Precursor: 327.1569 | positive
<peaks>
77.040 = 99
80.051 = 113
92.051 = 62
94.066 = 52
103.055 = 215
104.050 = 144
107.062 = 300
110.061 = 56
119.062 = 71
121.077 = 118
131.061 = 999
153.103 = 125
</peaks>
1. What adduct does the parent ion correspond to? [M+H]+
2. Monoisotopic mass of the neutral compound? 326.1491
3. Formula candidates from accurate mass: C16H18N6O2 (+1.5 ppm), C21H23FS (-2.5 ppm), C10H20F2N6O4 (-5.5 ppm), C8H23ClN10S (-6.2 ppm); 47 CHNOPSFCl formulas within 10 ppm
4. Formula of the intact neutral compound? C16H18N6O2
5. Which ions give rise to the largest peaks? 131.061 C8H7N2+; 119.062 C7H7N2+; 110.061 C6H8NO+; 107.062 C6H7N2+; 94.066 C6H8N+; 92.051 C6H6N+; 80.051 C5H6N+; 77.040 C6H5+
6. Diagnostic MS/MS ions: 77.040 = phenyl
7. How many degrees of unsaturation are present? 11
8. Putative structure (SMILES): COC1CN(C(=O)Cn2cc3ccccc3n2)CC1c1c[nH]nn1
9. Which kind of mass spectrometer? Bruker timsTOF Pro 2
10. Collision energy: 40 eV
11. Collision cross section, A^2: 173.3
